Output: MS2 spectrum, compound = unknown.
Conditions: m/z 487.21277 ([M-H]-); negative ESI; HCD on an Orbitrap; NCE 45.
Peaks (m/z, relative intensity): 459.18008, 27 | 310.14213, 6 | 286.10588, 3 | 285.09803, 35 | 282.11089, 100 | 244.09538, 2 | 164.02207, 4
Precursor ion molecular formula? C23H31N6O4S-. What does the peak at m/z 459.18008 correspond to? C21H27N6O4S-. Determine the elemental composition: C23H32N6O4S. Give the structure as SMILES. CCCc1nc(C)c2c(=O)nc(-c3cc(S(=O)(=O)N4CCN(CC)CC4)ccc3OCC)[nH]n12. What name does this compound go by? 2-[2-ethoxy-5-(4-ethylpiperazin-1-yl)sulfonylphenyl]-5-methyl-7-propyl-1H-imidazo[5,1-f][1,2,4]triazin-4-one.
